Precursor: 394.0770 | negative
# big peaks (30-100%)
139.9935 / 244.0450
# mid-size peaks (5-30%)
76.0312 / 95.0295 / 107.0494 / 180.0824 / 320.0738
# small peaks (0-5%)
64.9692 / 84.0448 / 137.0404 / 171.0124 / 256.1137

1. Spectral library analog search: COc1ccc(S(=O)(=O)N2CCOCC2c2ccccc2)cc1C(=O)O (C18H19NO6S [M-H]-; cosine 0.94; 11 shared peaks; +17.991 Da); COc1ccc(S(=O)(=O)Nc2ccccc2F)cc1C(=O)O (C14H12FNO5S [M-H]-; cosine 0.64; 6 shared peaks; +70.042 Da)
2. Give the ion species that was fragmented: [M-H]-
3. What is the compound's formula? C18H18FNO6S
4. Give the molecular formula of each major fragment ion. 320.0738 C16H15FNO3S-; 244.0450 C10H11FNO3S-; 171.0124 C7H7O3S-; 139.9935 C6H4O2S-; 137.0404 C8H6FO-; 107.0494 C7H7O-; 95.0295 C6H4F-; 76.0312 C6H4-
5. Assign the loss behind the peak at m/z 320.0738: C2H2O3
6. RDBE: 10
7. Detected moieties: carboxylic acid, methoxy, sulfonamide, benzene ring, morpholine, aryl fluoride
8. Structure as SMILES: COc1ccc(S(=O)(=O)N2CCOCC2c2cccc(F)c2)cc1C(=O)O
9. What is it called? 5-{[3-(3-fluorophenyl)morpholin-4-yl]sulfonyl}-2-methoxybenzoic acid
10. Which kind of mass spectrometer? Bruker timsTOF Pro 2
11. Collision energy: 40 eV
12. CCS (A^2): 197.9
